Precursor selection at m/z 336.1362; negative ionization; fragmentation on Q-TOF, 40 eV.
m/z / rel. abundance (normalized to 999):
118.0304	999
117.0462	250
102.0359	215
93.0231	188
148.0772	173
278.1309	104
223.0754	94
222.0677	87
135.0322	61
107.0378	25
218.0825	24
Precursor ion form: [M-H]-. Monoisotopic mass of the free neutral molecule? 337.1426. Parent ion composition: C19H18N3O3-. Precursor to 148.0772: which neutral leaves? C10H8N2O2. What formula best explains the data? C19H19N3O3. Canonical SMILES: N#Cc1ccc(OCC(=O)NCc2ccnc(OCC3CC3)c2)cc1.
